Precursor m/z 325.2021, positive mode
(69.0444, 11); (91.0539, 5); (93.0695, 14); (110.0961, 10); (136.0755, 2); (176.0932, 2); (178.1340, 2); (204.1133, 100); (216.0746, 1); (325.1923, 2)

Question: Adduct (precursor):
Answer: [M+H]+
Question: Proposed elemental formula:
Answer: C19H24N4O
Question: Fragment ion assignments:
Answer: 204.1133 C11H14N3O+; 93.0695 C7H9+; 69.0444 C3H5N2+
Question: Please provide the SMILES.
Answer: C(=O)(Nc1ccc(C)c(C)c1)N1C2CCC1CC(n1cccn1)C2
Question: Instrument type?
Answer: Orbitrap ID-X
Question: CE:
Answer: NCE 30%
